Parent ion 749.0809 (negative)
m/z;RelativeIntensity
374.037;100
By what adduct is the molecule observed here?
[2M-H]-
Monoisotopic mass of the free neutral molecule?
375.0444
Suggest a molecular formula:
C17H14ClN3O3S
Fragment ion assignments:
374.037 C17H13ClN3O3S-
Instrument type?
Bruker timsTOF Pro 2
CE:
20 eV
CCS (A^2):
239.4
